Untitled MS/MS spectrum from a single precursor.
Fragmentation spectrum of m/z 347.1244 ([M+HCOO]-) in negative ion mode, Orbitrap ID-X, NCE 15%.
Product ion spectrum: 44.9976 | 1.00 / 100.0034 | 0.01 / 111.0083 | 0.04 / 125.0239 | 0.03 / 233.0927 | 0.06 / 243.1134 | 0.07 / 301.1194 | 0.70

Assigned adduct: [M+HCOO]-. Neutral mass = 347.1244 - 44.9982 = 302.1262 Da.
We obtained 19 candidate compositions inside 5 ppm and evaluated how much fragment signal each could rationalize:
C16H18N2O4 -1.5 ppm, 100%
C8H20ClFN6O3 -2.5 ppm, 96%
C9H18N8O2S -3.8 ppm, 100%
C9H24ClN4O3P -4.2 ppm, 96%
C11H21F3N2O2S -4.6 ppm, 97%
Equal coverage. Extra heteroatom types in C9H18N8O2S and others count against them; C16H18N2O4 stands (-1.5 ppm, RDBE 9).
Formulas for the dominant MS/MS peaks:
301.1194 C16H17N2O4-, loss of formic acid from the adduct (CH2O2)
243.1134 C14H15N2O2-, loss of C3H4O4
233.0927 C12H13N2O3-, loss of C5H6O3
Verdict: Cc1ccc(OCC(=O)NCCNC(=O)c2ccco2)cc1 (formula C16H18N2O4).
